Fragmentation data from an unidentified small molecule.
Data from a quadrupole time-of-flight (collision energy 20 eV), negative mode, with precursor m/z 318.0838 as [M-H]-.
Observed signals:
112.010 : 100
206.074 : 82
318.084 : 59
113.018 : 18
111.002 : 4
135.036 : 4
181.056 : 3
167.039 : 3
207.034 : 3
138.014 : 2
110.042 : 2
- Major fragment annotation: 135.036 C7H4FN2-
- Proposed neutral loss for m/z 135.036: C7H9N3OS
- Which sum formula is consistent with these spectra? C14H14FN5OS
- Functional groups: amide; benzene ring; imidazole; aryl fluoride
- Structure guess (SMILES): C(=O)(CN(C)c1nn2cc(C)nc2s1)Nc1cccc(F)c1
